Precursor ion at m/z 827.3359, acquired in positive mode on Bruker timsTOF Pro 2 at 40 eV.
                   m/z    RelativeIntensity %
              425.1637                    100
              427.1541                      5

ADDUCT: [2M+Na]+
FORMULA: C20H26N4O3S
RDBE: 10
SMILES: Cc1cc(NC(=O)CSCC(=O)N2CCCN(Cc3ccccc3)CC2)no1
